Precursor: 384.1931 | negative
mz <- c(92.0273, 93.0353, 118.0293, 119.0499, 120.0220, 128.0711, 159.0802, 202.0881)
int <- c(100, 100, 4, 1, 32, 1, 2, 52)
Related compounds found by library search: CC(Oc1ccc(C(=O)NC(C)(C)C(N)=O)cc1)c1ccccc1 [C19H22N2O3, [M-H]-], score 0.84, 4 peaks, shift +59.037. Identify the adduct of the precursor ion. [M-H]-. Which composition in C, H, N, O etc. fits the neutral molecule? C21H27N3O4. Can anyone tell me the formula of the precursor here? C21H26N3O4-. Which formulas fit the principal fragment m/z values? 202.0881 C12H12NO2-; 118.0293 C7H4NO-; 93.0353 C6H5O-. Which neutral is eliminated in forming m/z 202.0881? C9H14N2O2. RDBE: 10. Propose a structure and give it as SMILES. CCNC(=O)C1(NC(=O)c2ccc(OCc3c(C)noc3C)cc2)CCCC1. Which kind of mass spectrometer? Bruker timsTOF Pro 2. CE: 60 eV. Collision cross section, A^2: 206.5.
